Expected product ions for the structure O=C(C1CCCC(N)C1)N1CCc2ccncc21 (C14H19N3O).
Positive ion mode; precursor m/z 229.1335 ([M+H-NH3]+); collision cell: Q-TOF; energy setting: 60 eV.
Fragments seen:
65.0398/84 C5H5+
75.0231/147 C6H3+
77.0395/307 C6H5+
78.0334/300 C5H4N+
79.0414/114 C5H5N+
79.0544/643 C6H7+
81.0702/639 C6H9+
92.0496/496 C6H6N+
93.0574/200 C6H7N+
94.0660/236 C6H8N+
102.0338/244 C7H4N+
103.0309/140 C6H3N2+
119.0605/999 C7H7N2+
121.0755/415 C7H9N2+
129.0447/935 C8H5N2+
133.0758/102 C8H9N2+
